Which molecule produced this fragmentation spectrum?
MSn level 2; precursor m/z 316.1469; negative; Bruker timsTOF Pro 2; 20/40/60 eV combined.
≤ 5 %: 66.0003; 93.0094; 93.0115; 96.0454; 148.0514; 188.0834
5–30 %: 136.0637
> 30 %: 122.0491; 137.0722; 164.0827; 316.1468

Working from [M-H]-: M = 316.1469 + 1.0073 = 317.1542 Da.
Elemental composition C17H20FN3O2 (+0.7 ppm, RDBE 9), picked from 30 formulas within 10 ppm.
Diagnostic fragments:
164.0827 C8H10N3O-, loss of C9H9FO
137.0722 C7H9N2O-, loss of C10H10FNO
136.0637 C7H8N2O-, loss of C10H11FNO
122.0491 C6H6N2O-, loss of C11H13FNO
93.0094 C4HN2O-, loss of C13H18FNO
Substructure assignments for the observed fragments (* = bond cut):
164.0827 *CN(*)Cc1nc(O)cc(CC)n1
137.0722 *Cc1nc(O)cc(CC)n1
136.0637 *Cc1nc(O)cc(CC)n1
122.0491 *c1nc(O)cc(CC)n1
Solution: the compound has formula C17H20FN3O2 and SMILES CCc1cc(O)nc(CN2CC(O)CC2c2cccc(F)c2)n1.
